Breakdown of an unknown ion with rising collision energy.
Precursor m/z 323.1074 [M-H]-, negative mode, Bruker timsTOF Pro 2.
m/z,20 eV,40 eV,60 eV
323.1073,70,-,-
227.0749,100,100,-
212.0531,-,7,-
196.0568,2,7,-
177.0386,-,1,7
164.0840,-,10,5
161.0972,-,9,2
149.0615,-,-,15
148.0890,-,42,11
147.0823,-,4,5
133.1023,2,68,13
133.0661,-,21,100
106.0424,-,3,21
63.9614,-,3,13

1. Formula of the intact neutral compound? C15H20N2O4S
2. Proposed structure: COc1cc(C(C)C)c(S(=O)(=O)Nc2nocc2C)cc1C
3. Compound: 4-methoxy-5-methyl-N-(4-methyl-1,2-oxazol-3-yl)-2-(propan-2-yl)benzene-1-sulfonamide
